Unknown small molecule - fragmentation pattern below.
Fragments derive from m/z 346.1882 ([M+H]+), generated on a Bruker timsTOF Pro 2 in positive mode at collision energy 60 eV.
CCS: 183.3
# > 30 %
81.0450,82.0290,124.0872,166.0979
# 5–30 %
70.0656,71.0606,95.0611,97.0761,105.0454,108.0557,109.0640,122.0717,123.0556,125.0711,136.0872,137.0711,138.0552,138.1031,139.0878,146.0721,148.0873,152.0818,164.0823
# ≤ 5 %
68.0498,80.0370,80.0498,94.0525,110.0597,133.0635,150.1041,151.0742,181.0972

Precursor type [M+H]+; M(neutral) = 346.1882 - 1.0073 = 345.1809 Da.
Against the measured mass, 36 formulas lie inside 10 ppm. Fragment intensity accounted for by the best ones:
C14H24FN5O4 -0.9 ppm, 100%
C17H23N5O3 +2.4 ppm, 100%
C11H24N9O2P +5.4 ppm, 100%
C12H21F2N9O -8.1 ppm, 100%
Result: C17H23N5O3 (+2.4 ppm, RDBE 9). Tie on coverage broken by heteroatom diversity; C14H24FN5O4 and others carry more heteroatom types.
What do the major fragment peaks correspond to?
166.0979 C8H12N3O+, loss of C9H12N2O2
148.0873 C8H10N3+, loss of C9H14N2O3
138.1031 C7H12N3+, loss of C10H12N2O3
138.0552 C7H8NO2+, loss of C10H16N4O
137.0711 C7H9N2O+, loss of C10H15N3O2
124.0872 C6H10N3+, loss of C11H14N2O3
122.0717 C6H8N3+, loss of C11H16N2O3
82.0290 C4H4NO+, loss of C13H20N4O2
81.0450 C4H5N2+, loss of C13H19N3O3
Fragment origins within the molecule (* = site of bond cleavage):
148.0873 *CC(*)c1ccnc(N(C)C)n1
138.1031 *C(*)c1ccnc(N(C)C)n1
138.0552 *C(=O)c1c(C)noc1CC
124.0872 *c1ccnc(N(C)C)n1
Structure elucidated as CCc1onc(C)c1C(=O)N1CCOC(c2ccnc(N(C)C)n2)C1; its formula is C17H23N5O3.
